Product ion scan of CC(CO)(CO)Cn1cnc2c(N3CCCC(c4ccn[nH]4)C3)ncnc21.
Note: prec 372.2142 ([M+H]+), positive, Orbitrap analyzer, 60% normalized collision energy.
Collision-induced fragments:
HIGH (> 30 %) | 270.1464	188.0929	148.0614	136.0614	135.0914	135.0438	81.0444	70.0649
MID (5–30 %) | 290.1617	124.0391	123.0236	108.0805	107.0601	99.0549	67.0539	42.0337
